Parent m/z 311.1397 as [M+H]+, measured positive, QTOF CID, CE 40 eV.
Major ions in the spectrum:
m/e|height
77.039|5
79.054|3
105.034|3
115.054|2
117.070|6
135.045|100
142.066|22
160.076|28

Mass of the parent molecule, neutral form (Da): 310.1317. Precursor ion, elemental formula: C18H19N2O3+. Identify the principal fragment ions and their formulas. 160.076 C10H10NO+, 142.066 C10H8N+, 135.045 C8H7O2+, 117.070 C9H9+, 77.039 C6H5+. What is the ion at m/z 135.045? C8H7O2+. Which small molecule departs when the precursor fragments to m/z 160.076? C8H9NO2. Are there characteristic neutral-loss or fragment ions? 135.045 = methylenedioxybenzyl or methoxybenzoyl, 77.039 = phenyl. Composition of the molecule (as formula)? C18H18N2O3. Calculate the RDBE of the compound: 11. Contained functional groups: urea, benzene ring. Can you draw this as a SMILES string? O=C(NCc1ccc2c(c1)OCO2)N1CCc2ccccc2C1.
